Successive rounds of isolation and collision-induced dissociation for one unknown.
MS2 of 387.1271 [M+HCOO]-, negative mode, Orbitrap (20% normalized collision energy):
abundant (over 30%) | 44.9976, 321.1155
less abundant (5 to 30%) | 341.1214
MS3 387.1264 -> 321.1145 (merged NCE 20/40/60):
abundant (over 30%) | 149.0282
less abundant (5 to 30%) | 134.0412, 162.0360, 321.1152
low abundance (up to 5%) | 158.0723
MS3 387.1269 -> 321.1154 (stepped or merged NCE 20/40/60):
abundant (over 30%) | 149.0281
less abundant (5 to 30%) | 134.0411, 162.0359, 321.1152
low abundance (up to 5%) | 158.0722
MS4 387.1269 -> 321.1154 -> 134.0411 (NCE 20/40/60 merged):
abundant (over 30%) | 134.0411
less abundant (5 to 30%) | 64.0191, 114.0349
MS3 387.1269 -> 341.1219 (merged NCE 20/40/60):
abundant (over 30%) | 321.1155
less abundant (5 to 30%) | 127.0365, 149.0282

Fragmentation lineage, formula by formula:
C19H17F2N4O3- -(CH3FO2)-> C18H14FN4O- -(C10H9N3O)-> C8H5FN-
C19H17F2N4O3- -(CH2O2)-> C18H15F2N4O-
- Which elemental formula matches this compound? C18H16F2N4O
- Suggested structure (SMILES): Cn1cc(-c2cc(CNC(=O)Cc3ccc(F)cc3F)ccn2)cn1
